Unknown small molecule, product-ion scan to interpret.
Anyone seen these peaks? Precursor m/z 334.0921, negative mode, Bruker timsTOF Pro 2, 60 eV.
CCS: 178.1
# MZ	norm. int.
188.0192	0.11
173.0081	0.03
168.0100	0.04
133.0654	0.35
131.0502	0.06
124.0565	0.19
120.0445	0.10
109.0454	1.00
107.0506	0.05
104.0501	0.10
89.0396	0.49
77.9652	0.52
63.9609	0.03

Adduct [M-H]- -> M = 334.0921 + 1.0073 = 335.0994 Da
69 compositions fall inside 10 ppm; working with C17H18FNO3S (+0.7 ppm; RDBE 9).
Peak-by-peak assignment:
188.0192 C7H7FNO2S-, loss of C10H10O
133.0654 C9H9O-, loss of C8H8FNO2S
131.0502 C9H7O-, loss of C8H10FNO2S
109.0454 C7H6F-, loss of C10H11NO3S
107.0506 C7H7O-, loss of C10H10FNO2S
104.0501 C7H6N-, loss of C10H11FO3S
89.0396 C7H5-, loss of C10H12FNO3S
77.9652 NO2S-, loss of C17H17FO
Substructure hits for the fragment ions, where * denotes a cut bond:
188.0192 *NS(=O)(=O)c1c(C)cccc1F
133.0654 *C1CCOc2ccccc21
131.0502 *C1CCOc2ccccc21
109.0454 *c1c(C)cccc1F
The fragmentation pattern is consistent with Cc1cccc(F)c1S(=O)(=O)NCC1CCOc2ccccc21, formula C17H18FNO3S.
FYI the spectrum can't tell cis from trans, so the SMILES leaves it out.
